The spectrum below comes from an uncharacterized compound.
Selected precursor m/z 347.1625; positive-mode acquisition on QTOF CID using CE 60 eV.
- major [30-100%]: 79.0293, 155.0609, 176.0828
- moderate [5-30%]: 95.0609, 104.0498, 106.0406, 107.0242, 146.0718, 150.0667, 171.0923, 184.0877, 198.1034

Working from [M+H]+: M = 347.1625 - 1.0073 = 346.1552 Da.
A 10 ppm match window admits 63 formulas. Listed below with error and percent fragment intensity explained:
C16H19FN6O2 -0.4 ppm, 100%
C17H23N4O2P -1.8 ppm, 100%
C19H18N6O +2.9 ppm, 100%
Candidate C19H18N6O preferred (+2.9 ppm, RDBE 14); candidates such as C16H19FN6O2 achieve the same coverage only with more heteroatom kinds.
Which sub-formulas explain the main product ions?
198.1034 C12H12N3+, loss of C7H7N3O
184.0877 C11H10N3+, loss of C8H9N3O
176.0828 C9H10N3O+, loss of C10H9N3
155.0609 C10H7N2+, loss of C9H12N4O
146.0718 C8H8N3+, loss of C11H11N3O
107.0242 C5H3N2O+, loss of C14H16N4
106.0406 C5H4N3+, loss of C14H15N3O
95.0609 C5H7N2+, loss of C14H12N4O
79.0293 C4H3N2+, loss of C15H16N4O
These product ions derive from O=C(c1cnccn1)N1CCN(c2ccnc(-c3ccccc3)n2)CC1, molecular formula C19H18N6O.
